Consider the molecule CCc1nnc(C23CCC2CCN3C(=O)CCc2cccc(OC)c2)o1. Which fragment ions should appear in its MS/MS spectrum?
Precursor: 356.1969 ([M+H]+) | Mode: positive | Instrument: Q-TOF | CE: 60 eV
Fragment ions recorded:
TALL [> 30 %]: 96.0815,105.0707,121.0673. MEDIUM [5–30 %]: 77.0396,79.0549,81.0582,82.0656,91.0547,94.0658,103.0549,120.0582,135.0811,138.1034. SHORT [≤ 5 %]: 80.0501,99.0561,108.0813.
